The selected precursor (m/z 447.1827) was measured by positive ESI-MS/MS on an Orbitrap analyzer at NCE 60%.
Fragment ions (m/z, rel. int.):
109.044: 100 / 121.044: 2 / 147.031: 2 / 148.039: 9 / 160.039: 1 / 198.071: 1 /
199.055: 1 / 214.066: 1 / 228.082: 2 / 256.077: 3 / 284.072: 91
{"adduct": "[M+H]+", "fragments": "284.072 C16H11FNO3+; 148.039 C8H6NO2+; 109.044 C7H6F+", "diagnostic_ions": "109.044 = fluorobenzyl", "formula": "C25H23FN4O3", "groups": "amide, lactam, aniline nitrogen, benzene ring, pyridine, piperazine, aryl fluoride", "smiles": "N1(Cc2ccc(F)cc2)C(=O)COc2ccc(C(=O)N3CCN(c4ccccn4)CC3)cc21", "name": "4-[(4-FLUOROPHENYL)METHYL]-6-[4-(PYRIDIN-2-YL)PIPERAZINE-1-CARBONYL]-3,4-DIHYDRO-2H-1,4-BENZOXAZIN-3-ONE"}
